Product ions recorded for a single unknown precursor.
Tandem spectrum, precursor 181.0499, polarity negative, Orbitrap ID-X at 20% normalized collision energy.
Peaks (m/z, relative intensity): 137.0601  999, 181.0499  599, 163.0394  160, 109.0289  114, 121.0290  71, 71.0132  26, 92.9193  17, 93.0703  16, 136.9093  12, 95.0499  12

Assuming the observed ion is [M-H]-, M is 181.0499 + 1.0073 = 182.0572 Da.
Exam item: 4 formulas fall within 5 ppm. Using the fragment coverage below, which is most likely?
C4H11ClN4O2 +0.7 ppm, 2%
C7H12F2OS -2.8 ppm, 13%
C10H11FS +3.4 ppm, 1%
C9H10O4 -4.0 ppm, 98%
Assigning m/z 137.0601 as C8H9O2- works for C9H10O4; the same peak has no subformula in C7H12F2OS.
Result: C9H10O4 explains the most MS/MS signal at -4.0 ppm, RDBE 5.
Given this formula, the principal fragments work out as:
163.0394 C9H7O3-, loss of water (H2O)
137.0601 C8H9O2-, loss of carbon dioxide (CO2)
121.0290 C7H5O2-, loss of acetic acid (C2H4O2)
109.0289 C6H5O2-, loss of C3H4O2
Annotated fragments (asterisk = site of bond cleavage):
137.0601 *CCc1ccc(O)cc1O
121.0290 *Cc1ccc(O)cc1O
109.0289 *c1ccc(O)cc1O
Into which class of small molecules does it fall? Phenylpropanoic acids
These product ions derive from O=C(O)CCc1ccc(O)cc1O, molecular formula C9H10O4.
